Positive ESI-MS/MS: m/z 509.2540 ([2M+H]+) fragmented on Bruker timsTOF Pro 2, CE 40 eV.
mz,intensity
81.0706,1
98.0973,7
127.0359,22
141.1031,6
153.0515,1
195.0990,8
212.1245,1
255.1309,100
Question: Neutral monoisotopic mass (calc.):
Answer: 254.1231
Question: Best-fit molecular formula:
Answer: C13H16F2N2O
Question: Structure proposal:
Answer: NC(=O)NCC1(c2ccc(F)cc2F)CCCC1
